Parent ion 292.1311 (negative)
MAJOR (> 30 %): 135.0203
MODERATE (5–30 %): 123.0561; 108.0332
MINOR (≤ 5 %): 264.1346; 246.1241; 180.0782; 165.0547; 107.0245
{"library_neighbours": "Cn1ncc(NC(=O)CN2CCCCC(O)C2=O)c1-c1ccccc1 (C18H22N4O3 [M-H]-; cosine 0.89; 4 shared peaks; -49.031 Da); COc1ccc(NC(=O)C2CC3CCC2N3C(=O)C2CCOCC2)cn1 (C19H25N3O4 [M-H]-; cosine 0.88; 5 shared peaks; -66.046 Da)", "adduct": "[M-H]-", "formula": "C14H19N3O4", "name": "2-(3-hydroxy-2-oxoazepan-1-yl)-N-(6-methoxypyridin-3-yl)acetamide", "smiles": "COc1ccc(NC(=O)CN2CCCCC(O)C2=O)cn1", "instrument": "Bruker timsTOF Pro 2", "collision_energy": "40 eV", "ccs": "172.8"}
